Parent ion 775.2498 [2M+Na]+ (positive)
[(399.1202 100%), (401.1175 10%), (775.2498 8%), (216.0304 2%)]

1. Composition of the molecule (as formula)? C18H21ClN4O3
2. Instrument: Bruker timsTOF Pro 2
3. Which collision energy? 20/40/60 eV combined
4. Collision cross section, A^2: 273.6
